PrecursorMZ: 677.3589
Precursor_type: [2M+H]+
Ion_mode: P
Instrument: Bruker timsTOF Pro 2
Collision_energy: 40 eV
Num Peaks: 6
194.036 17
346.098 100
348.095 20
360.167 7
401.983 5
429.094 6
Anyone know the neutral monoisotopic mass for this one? 338.1743
Write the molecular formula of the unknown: C19H22N4O2
Deduce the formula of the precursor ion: C38H45N8O4+
Inferred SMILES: Cn1cnc(C(=O)N2CC(CCN3CCCC3=O)c3ccccc32)c1
What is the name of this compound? 1-{2-[1-(1-methyl-1H-imidazole-4-carbonyl)-2,3-dihydro-1H-indol-3-yl]ethyl}pyrrolidin-2-one
